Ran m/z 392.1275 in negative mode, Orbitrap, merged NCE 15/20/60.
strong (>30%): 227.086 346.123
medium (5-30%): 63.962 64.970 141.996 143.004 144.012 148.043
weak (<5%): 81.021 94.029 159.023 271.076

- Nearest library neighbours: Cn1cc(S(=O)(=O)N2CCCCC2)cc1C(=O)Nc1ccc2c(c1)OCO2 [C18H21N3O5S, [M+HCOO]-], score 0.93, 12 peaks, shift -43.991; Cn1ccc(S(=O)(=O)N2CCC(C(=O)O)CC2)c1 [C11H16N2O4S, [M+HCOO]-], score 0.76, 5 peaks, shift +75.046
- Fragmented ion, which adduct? [M+HCOO]-
- So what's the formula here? C17H21N3O3S
- Annotate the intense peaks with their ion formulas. 346.123 C17H20N3O3S-, 227.086 C10H15N2O2S-, 148.043 C5H10NO2S-
- Exam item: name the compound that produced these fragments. 1-METHYL-N-PHENYL-4-(PIPERIDINE-1-SULFONYL)-1H-PYRROLE-2-CARBOXAMIDE
- Elucidated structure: Cn1cc(S(=O)(=O)N2CCCCC2)cc1C(=O)Nc1ccccc1
